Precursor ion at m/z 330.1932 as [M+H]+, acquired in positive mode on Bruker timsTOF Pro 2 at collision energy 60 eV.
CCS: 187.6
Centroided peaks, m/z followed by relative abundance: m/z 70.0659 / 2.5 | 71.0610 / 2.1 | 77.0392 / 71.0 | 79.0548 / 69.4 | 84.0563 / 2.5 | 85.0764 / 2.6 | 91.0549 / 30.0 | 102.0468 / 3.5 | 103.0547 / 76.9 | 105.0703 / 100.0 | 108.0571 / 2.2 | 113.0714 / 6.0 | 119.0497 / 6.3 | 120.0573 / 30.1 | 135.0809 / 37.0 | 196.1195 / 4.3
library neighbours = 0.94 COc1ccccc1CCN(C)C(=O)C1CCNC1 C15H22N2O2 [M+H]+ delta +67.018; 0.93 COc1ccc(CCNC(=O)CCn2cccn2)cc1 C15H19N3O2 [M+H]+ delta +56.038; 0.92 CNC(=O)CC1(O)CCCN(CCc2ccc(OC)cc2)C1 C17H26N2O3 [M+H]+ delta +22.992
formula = C17H23N5O2
precursor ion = C17H24N5O2+
fragments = 105.0703 C8H9+; 103.0547 C8H7+; 77.0392 C6H5+
diagnostic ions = 91.0549 = benzyl/tropylium, 77.0392 = phenyl
smiles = COc1cccc(C(C)N2CCN(C(=O)c3cnnn3C)CC2)c1
